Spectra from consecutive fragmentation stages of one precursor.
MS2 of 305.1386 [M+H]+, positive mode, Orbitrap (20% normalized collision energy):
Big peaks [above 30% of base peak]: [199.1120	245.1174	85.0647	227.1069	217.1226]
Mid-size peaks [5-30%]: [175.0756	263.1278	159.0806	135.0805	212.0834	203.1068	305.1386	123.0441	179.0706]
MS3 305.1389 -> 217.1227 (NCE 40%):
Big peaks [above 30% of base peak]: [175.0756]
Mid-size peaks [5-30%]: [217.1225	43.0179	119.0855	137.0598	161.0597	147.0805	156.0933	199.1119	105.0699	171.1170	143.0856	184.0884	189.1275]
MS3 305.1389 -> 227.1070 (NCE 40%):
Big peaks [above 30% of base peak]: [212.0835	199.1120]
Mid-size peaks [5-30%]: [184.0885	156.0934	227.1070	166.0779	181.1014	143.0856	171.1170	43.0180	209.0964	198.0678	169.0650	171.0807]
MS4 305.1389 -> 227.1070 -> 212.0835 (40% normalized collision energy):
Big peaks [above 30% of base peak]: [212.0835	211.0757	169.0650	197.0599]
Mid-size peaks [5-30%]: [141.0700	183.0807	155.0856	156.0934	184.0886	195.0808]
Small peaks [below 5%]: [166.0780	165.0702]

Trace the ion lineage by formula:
C17H21O5+ -(C3H4O3)-> C14H17O2+
C17H21O5+ -(C2H6O3)-> C15H15O2+ -(CH3)-> C14H12O2+
Elemental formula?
C17H20O5
Pathway/superclass/class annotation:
Terpenoids > Sesquiterpenoids
Name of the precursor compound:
1,10-Epoxydecompositin
In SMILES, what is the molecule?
CC(=O)OC1c2c(C)coc2C(=O)C23OC2CCC(C)C13C
Which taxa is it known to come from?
Senecio lopezii, Kleinia grandiflora, among others
